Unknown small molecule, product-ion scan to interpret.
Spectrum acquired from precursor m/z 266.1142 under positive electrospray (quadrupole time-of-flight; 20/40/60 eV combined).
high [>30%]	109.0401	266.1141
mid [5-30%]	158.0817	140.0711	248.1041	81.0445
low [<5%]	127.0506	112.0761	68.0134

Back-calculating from [M+H]+, 266.1142 - 1.0073 yields a neutral mass of 265.1069 Da.
17 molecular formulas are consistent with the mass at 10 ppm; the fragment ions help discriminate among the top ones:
C9H16FN3O5 -1.8 ppm, 27%
C12H15N3O4 +2.5 ppm, 96%
C10H17F2N3OS +3.3 ppm, 89%
C10H20NO5P -3.7 ppm, 25%
C10H12FN7O -6.8 ppm, 68%
Peak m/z 140.0711 is consistent with C7H10NO2+, a subformula of C12H15N3O4 but not of C10H17F2N3OS.
Consensus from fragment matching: C12H15N3O4 (+2.5 ppm error, RDBE 7).
Interpreting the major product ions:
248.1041 C12H14N3O3+, loss of water (H2O)
158.0817 C7H12NO3+, loss of C5H4N2O
140.0711 C7H10NO2+, loss of C5H6N2O2
109.0401 C5H5N2O+, loss of C7H11NO3
81.0445 C4H5N2+, loss of C8H11NO4
Suggested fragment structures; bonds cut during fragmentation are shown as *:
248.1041 *C(=O)C12COCC1CN(C(=O)c1nc[nH]c1C)C2
158.0817 *N1CC2COCC2(C(=O)O)C1
109.0401 *C(=O)c1nc[nH]c1C
81.0445 *c1nc[nH]c1C
Compound: Cc1[nH]cnc1C(=O)N1CC2COCC2(C(=O)O)C1; Formula: C12H15N3O4
FYI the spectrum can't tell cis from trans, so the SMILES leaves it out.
